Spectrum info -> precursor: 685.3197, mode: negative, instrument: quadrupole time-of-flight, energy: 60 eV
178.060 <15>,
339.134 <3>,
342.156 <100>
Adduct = [2M-H]-
Neutral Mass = 343.1620
Formula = C15H20F3N5O
Rdbe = 7
